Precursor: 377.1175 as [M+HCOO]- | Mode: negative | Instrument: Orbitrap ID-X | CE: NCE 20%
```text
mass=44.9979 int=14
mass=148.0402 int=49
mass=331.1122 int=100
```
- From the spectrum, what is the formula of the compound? C17H20N2O3S
- Which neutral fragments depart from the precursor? CH2O2 (formic acid from the adduct) to 331.1122
- What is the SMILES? Cc1nc(C2CCCOC2)sc1C(=O)NCc1cccc(O)c1
- What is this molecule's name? N-[(3-hydroxyphenyl)methyl]-4-methyl-2-(oxan-3-yl)-1,3-thiazole-5-carboxamide
